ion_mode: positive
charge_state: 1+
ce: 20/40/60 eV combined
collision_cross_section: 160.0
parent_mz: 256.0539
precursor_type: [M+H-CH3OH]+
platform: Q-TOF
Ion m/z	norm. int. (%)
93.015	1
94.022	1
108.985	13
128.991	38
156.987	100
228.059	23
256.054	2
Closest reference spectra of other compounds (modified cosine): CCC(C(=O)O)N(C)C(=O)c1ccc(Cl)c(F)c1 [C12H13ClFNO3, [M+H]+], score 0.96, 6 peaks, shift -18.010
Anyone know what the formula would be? C13H15ClFNO3
Ion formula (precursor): C12H12ClFNO2+
Write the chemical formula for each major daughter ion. 228.059 C11H12ClFNO+; 156.987 C7H3ClFO+; 128.991 C6H3ClF+
Neutral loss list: CO (carbon monoxide) to 228.059
2D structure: O=C(NCC(C)(C)C(=O)OC)c1cccc(F)c1Cl
